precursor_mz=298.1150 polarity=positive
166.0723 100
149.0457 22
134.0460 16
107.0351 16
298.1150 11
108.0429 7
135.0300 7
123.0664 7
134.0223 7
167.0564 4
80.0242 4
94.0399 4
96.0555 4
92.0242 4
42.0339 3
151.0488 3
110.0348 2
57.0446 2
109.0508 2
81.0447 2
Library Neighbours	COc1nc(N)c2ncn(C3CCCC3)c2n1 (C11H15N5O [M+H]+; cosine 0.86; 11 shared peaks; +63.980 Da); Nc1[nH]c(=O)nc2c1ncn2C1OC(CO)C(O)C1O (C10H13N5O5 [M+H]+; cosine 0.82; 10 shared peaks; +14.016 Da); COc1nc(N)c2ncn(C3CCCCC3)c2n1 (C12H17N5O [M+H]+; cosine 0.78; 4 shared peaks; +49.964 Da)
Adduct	[M+H]+
Neutral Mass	297.1073
Candidate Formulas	C11H15N5O5 (+1.4 ppm), C12H19N5S2 (-1.6 ppm), C11H23NO4S2 (+2.9 ppm), C10H20ClN3O5 (-4.8 ppm); 16 CHNOPSFCl formulas within 5 ppm
Formula	C11H15N5O5
Neutral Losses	C5H8O4 (an anhydropentose) to 166.0723
Class	Nucleosides, nucleotides, and analogues > Purine nucleosides
Np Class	Carbohydrates; Nucleosides; Purine nucleos(t)ides
Smiles	OCC1OC(n2cnc3c(N)nc(OC)nc32)C(O)C1O
Name	Spongosine
Reported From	Vibrio harveyi
Instrument	Orbitrap ID-X, MSn scans merged into one pseudo-MS2
Collision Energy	NCE 20/30/40/60 merged
